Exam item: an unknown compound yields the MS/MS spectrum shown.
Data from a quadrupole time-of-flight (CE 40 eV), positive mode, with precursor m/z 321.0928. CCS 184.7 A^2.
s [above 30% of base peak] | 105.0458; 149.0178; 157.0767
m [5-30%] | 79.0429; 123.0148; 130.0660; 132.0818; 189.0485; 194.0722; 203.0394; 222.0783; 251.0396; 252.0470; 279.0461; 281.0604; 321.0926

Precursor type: [M+H]+. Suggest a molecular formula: C16H12N6S. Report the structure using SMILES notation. N#Cc1ccc(Sc2nnc(-c3ccncc3)n2C2CC2)nc1.
